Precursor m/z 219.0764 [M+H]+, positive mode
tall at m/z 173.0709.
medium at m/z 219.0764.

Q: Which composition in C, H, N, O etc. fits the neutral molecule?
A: C11H10N2O3
Q: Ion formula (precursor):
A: C11H11N2O3+
Q: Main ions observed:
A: 173.0709 C10H9N2O+
Q: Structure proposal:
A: O=C(O)CC1=NN(c2ccccc2)C(=O)C1
Q: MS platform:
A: Orbitrap ID-X
Q: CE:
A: NCE 20%
